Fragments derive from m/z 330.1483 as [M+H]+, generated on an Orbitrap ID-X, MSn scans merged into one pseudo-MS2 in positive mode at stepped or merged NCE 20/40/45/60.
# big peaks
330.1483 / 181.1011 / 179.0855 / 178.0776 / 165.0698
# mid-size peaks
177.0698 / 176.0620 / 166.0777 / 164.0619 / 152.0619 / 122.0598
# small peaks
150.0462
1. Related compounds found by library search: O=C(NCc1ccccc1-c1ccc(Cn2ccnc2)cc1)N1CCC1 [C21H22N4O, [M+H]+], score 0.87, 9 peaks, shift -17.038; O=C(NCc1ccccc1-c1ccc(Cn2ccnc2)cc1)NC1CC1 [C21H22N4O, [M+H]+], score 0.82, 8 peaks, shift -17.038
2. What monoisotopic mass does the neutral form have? 329.1416
3. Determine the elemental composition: C22H19NO2
4. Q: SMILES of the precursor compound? O(C)c1ccc(NC(=O)C2(C)c3ccccc3-c3ccccc32)cc1
